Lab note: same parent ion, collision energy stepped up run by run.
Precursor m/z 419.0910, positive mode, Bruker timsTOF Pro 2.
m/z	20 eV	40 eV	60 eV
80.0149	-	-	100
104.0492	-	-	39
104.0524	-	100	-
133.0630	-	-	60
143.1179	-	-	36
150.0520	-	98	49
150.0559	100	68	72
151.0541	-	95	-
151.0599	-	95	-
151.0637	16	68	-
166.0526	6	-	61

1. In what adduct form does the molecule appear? [M+H]+
2. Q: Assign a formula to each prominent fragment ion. 151.0637 C8H9NO2+, 150.0559 C8H8NO2+, 104.0492 C7H6N+
3. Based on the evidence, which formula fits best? C19H18N2O7S
4. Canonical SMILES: O=C(O)C1CC(=O)N(c2ccc(S(=O)(=O)Nc3ccc4c(c3)OCCO4)cc2)C1
